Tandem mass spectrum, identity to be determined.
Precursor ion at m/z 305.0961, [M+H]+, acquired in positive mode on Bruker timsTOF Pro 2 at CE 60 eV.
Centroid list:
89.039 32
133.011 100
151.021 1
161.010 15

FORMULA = C15H16N2O3S
GROUPS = amide; alcohol; benzene ring; piperidine; thiophene
SMILES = NC(=O)C1(O)CCCN(C(=O)c2cccc3ccsc23)C1
